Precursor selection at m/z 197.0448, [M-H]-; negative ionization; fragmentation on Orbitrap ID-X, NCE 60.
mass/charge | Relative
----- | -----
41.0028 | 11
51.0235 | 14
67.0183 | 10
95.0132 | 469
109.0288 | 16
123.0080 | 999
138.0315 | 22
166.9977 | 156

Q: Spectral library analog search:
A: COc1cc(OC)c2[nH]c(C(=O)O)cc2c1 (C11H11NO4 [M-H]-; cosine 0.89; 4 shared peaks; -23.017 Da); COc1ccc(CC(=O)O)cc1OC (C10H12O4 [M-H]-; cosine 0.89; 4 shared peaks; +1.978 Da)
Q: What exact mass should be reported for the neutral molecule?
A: 198.0528
Q: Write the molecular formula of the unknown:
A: C9H10O5
Q: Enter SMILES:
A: COc1ccc(C(=O)O)c(O)c1OC
Q: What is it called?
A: 2-Hydroxy-3,4-dimethoxybenzoic acid
